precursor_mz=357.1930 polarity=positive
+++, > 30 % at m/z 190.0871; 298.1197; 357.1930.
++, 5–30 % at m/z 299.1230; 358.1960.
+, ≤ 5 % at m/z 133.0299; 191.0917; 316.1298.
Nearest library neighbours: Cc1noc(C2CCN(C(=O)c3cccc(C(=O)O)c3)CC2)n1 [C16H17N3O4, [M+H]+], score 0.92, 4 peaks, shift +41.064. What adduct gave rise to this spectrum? [M+H]+. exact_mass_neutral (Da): 356.1848. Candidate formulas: C19H24N4O3 (+2.5 ppm), C15H28F3N2O2P (+4.7 ppm), C24H24N2O (-8.8 ppm), C17H23F3N4O (+9.3 ppm); 48 CHNOPSFCl formulas within 10 ppm. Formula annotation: C19H24N4O3. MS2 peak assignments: 298.1197 C16H16N3O3+; 190.0871 C11H12NO2+. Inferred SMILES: C(=O)(c1cccc(C(=O)N2CCC(c3nc(C)no3)CC2)c1)N(C)CC. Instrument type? Bruker timsTOF Pro 2. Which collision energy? 20 eV. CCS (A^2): 182.3.
